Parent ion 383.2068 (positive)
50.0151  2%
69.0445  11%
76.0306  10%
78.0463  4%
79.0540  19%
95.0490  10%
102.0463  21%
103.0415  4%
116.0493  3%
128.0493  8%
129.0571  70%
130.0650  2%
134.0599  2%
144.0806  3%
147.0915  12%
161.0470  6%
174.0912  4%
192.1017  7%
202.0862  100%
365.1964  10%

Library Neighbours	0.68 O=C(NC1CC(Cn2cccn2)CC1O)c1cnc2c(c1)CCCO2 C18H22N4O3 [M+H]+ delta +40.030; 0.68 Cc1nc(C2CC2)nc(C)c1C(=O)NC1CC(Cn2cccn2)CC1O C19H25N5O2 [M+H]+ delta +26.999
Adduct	[M+H]+
Neutral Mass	382.2005
Candidate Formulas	C20H30O7 (+1.0 ppm), C18H32F2O4S (+1.5 ppm), C21H26N4O3 (-2.5 ppm); 34 CHNOPSFCl formulas within 5 ppm
Formula	C21H26N4O3
Fragments	365.1964 C21H25N4O2+; 202.0862 C12H12NO2+; 147.0915 C9H11N2+; 129.0571 C9H7N+; 128.0493 C9H6N+; 95.0490 C6H7O+; 79.0540 C6H7+; 69.0445 C3H5N2+
Neutral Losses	H2O (water) to 365.1964
Smiles	COCCn1ccc2c(C(=O)NC3CC(Cn4cccn4)CC3O)cccc21
Instrument	Orbitrap ID-X, MSn scans merged into one pseudo-MS2
Collision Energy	NCE 20/30/40/60 merged
